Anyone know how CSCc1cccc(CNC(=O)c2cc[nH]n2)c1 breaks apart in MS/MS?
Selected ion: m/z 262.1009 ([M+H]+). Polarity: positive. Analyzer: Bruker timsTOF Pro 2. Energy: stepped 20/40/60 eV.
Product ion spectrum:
{"moz": [77.039, 78.047, 79.055, 95.025, 103.055, 105.070, 120.081, 151.058, 171.092, 197.071, 214.098], "y": [445, 119, 309, 462, 403, 999, 247, 363, 102, 63, 508]}
